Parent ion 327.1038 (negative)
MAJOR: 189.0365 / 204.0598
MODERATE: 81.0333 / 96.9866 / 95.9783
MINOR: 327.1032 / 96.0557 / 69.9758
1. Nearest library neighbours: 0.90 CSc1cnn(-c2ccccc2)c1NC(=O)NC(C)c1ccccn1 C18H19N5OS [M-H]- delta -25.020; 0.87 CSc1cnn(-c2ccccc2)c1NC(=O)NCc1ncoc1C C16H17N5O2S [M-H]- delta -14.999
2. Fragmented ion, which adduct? [M-H]-
3. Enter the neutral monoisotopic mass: 328.1106
4. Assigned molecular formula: C15H16N6OS
5. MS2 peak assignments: 204.0598 C10H10N3S-, 96.0557 C4H6N3-
6. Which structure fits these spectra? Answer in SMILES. CSc1cnn(-c2ccccc2)c1NC(=O)Nc1ccn(C)n1
7. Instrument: Bruker timsTOF Pro 2
8. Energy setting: 20/40/60 eV combined
9. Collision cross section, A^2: 180.8
